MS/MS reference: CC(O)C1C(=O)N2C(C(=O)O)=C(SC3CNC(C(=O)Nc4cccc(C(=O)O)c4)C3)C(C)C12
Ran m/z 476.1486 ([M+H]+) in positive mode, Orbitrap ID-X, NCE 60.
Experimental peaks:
[
68.050 100
70.065 13
81.058 8
100.022 13
112.022 17
114.038 31
120.045 10
164.054 9
]
